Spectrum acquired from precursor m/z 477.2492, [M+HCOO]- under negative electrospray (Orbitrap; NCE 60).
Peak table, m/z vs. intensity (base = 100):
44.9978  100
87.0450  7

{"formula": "C25H36O6", "class": "Lipids and lipid-like molecules > Steroids and steroid derivatives > Hydroxysteroids", "smiles": "CCCC(=O)OC1(C(=O)CO)CCC2C3CCC4=CC(=O)CCC4(C)C3C(O)CC21C", "name": "hydrocortisone butyrate"}
